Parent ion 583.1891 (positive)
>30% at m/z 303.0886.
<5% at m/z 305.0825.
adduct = [2M+Na]+
formula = C12H16N4O2S
fragments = 303.0886 C12H16N4NaO2S+
instrument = Bruker timsTOF Pro 2
collision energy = 40 eV
ccs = 230.6
